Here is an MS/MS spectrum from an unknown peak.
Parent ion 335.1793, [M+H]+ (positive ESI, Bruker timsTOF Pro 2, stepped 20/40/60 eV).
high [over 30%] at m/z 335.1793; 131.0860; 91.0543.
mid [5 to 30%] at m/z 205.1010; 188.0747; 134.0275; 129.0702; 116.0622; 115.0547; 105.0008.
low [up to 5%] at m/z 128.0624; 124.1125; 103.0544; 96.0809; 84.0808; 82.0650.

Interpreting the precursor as [M+H]+ gives M = 335.1793 - 1.0073, i.e. 334.1720 Da.
Against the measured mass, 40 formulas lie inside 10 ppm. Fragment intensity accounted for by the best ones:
C16H20F2N6 +0.8 ppm, 98%
C18H26N2O2S +1.6 ppm, 100%
C18H23FN2O3 +8.2 ppm, 95%
No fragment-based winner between C18H26N2O2S and C16H20F2N6; C18H26N2O2S is assigned (+1.6 ppm, RDBE 7).
Candidate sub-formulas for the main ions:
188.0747 C8H14NO2S+, loss of C10H13N
134.0275 C4H8NO2S+, loss of C14H19N
131.0860 C10H11+, loss of C8H16N2O2S
129.0702 C10H9+, loss of C8H18N2O2S
116.0622 C9H8+, loss of C9H19N2O2S
115.0547 C9H7+, loss of C9H20N2O2S
91.0543 C7H7+, loss of C11H20N2O2S; benzyl/tropylium
Likely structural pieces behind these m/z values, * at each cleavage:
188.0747 *C1CCN(S(=O)(=O)C2CC2)CC1
131.0860 *C1CC(c2ccccc2)C1
129.0702 *C1CC(c2ccccc2)C1
116.0622 *CC(C*)c1ccccc1
The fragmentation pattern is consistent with O=S(=O)(C1CC1)N1CCC(NC2CC(c3ccccc3)C2)CC1, formula C18H26N2O2S.
